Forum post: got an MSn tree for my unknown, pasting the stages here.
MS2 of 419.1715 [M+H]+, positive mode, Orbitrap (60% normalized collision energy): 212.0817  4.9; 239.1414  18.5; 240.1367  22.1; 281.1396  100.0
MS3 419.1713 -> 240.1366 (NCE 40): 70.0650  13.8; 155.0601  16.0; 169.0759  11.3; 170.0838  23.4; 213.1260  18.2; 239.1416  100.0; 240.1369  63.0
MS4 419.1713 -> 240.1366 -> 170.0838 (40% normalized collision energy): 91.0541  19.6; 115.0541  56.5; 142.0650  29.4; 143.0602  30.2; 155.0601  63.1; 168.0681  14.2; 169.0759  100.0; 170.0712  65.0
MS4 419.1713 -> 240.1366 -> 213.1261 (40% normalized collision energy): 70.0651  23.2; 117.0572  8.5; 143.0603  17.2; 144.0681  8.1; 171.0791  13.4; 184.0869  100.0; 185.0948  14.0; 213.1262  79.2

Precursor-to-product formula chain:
C23H23N4O4+ -(C9H7O4)-> C14H16N4+ -(CHN)-> C13H15N3+
What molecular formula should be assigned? C23H22N4O4
Annotated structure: O=C(COc1ccc2c(c1)OCO2)Nc1ccc(-c2ccc(N3CCCC3)nn2)cc1
